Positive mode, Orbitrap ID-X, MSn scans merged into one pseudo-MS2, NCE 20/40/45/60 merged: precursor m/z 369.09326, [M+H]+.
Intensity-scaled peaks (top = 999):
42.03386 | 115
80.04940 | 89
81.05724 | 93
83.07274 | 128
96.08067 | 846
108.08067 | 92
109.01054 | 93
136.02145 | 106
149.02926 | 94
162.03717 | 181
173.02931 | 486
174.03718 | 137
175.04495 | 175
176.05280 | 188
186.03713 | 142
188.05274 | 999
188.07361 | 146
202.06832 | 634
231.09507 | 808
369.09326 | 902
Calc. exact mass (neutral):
368.0864
Write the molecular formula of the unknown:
C16H20N2O4S2
Rings/DBs:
8
Detected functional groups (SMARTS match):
carboxylic acid, sulfone, tertiary amine, benzene ring, piperidine, thiazole
Candidate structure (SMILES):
O=C(O)CS(=O)(=O)CCN1CCC(c2nc3ccccc3s2)CC1
